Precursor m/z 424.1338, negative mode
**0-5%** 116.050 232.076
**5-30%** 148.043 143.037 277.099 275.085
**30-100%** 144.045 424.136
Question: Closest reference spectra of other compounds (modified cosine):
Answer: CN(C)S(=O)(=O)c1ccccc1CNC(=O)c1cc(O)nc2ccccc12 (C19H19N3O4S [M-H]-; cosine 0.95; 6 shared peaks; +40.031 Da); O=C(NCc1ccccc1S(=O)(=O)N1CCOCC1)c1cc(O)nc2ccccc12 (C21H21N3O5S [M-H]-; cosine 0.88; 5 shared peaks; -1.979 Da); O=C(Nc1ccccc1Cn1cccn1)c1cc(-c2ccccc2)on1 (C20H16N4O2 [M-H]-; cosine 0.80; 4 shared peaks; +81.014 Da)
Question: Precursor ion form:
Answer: [M-H]-
Question: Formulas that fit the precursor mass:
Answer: C22H23N3O4S (+0.4 ppm), C17H26F2NO7P (-1.0 ppm), C18H16F5N7 (+5.5 ppm), C18H33ClNO2PS2 (+7.5 ppm); 190 CHNOPSFCl formulas within 10 ppm
Question: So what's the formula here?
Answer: C22H23N3O4S
Question: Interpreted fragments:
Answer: 277.099 C17H13N2O2-; 148.043 C5H10NO2S-; 144.045 C9H6NO-
Question: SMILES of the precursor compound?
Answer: c1cccc2c(C(=O)NCc3ccccc3S(=O)(=O)N3CCCCC3)cc(O)nc12
Question: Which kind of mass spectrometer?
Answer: Bruker timsTOF Pro 2
Question: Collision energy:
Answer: 40 eV
Question: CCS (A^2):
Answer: 192.5
